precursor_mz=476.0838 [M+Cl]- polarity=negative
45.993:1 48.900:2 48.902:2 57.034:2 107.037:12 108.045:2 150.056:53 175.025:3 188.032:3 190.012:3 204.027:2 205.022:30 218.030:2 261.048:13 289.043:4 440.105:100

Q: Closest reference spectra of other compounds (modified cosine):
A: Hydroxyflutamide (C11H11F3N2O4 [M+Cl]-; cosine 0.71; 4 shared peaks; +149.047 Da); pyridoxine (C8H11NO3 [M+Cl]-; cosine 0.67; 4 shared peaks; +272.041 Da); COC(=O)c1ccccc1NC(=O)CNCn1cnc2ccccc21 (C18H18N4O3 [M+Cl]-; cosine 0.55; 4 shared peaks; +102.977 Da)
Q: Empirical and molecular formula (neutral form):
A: C19H18F3N3O6
Q: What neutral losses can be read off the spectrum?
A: ClH (hydrogen chloride) to 440.105
Q: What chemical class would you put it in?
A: Benzene and substituted derivatives / Anilides
Q: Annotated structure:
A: CC(=O)Nc1ccc(OCC(C)(O)C(=O)Nc2ccc([N+](=O)[O-])c(C(F)(F)F)c2)cc1
Q: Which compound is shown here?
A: Andarine
Q: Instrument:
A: Orbitrap ID-X, MSn scans merged into one pseudo-MS2
Q: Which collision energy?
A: stepped or merged NCE 15/20/40/60
